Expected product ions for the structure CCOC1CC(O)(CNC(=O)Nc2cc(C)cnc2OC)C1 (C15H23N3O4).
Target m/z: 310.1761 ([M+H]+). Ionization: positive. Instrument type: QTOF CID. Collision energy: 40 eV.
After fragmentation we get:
30-100% at m/z 165.066, 150.043, 124.064.
5-30% at m/z 139.088, 82.066.
0-5% at m/z 137.071, 133.040, 105.045, 96.068, 95.061.
CCS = 179.8
